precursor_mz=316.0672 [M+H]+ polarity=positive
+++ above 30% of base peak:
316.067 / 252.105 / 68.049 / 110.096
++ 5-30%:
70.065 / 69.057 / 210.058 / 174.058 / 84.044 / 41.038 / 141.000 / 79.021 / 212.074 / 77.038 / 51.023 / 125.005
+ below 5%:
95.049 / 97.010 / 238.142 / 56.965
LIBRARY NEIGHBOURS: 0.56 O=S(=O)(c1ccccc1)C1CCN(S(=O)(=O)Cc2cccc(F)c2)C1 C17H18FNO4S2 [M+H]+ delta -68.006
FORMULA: C13H17NO4S2
SMILES: O=S(=O)(c1ccccc1)C1CCN(S(=O)(=O)C2CC2)C1
INSTRUMENT: Orbitrap ID-X, MSn scans merged into one pseudo-MS2
COLLISION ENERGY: stepped or merged NCE 20/30/40/60
